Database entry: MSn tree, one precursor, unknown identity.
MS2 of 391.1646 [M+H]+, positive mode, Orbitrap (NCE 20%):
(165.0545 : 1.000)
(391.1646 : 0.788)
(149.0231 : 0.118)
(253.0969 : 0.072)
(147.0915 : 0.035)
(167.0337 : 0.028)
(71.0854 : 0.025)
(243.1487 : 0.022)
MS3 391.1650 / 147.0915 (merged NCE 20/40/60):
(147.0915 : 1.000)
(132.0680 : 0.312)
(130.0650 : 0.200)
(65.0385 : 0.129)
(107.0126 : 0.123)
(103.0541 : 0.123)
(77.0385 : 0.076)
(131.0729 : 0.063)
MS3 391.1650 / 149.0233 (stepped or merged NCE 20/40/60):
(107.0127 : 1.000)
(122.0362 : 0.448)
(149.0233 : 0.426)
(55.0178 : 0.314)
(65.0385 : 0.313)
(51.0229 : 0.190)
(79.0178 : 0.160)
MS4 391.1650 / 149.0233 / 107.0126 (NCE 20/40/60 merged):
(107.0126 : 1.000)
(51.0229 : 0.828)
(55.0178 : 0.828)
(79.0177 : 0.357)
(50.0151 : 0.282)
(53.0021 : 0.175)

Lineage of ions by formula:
C23H23N2O4+, minus C15H18N2O gives C8H5O3+, minus C2H2O gives C6H3O2+
Question: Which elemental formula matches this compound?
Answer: C23H22N2O4
Question: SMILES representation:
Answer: COc1cccc(OC)c1C(=O)Nc1cccc(NC(=O)c2ccccc2C)c1
